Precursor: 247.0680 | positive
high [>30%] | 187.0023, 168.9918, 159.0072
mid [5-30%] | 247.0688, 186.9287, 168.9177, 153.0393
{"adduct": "[M+H-H2O]+", "formula": "C13H10F2N2O2", "smiles": "O=C(O)c1nn(-c2ccc(F)c(F)c2)c2c1CCC2", "instrument": "Orbitrap ID-X", "collision_energy": "30% (normalized)"}
